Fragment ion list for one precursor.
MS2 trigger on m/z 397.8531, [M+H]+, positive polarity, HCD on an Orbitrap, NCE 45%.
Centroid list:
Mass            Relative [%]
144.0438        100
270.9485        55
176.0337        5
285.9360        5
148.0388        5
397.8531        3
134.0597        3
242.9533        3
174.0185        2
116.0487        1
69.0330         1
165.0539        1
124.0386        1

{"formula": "C9H5I2NO", "smiles": "Oc1c(I)cc(I)c2cccnc12", "name": "iodoquinol"}
